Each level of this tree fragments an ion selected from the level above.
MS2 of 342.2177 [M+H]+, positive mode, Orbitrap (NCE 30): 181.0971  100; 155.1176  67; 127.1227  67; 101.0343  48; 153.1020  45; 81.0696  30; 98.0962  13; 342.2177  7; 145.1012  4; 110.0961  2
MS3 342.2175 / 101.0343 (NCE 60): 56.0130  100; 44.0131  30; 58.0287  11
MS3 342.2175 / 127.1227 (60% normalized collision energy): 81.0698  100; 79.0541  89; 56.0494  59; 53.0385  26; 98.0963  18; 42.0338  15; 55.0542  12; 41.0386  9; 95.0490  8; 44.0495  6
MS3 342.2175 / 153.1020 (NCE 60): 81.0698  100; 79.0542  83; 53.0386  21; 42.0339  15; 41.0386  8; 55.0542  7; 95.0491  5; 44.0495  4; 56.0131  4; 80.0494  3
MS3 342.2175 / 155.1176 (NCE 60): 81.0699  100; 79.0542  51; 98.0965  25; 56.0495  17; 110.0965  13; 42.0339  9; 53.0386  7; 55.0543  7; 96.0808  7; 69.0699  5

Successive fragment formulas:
C20H28N3O2+, minus C17H23N gives C3H5N2O2+
C20H28N3O2+, minus C13H13NO2 gives C7H15N2+
C20H28N3O2+, minus C12H15NO gives C8H13N2O+
C20H28N3O2+, minus C12H13NO gives C8H15N2O+
formula: C20H27N3O2
smiles: CC1(CNC(=O)N2CC(=O)NC3CCCCC32)Cc2ccccc2C1
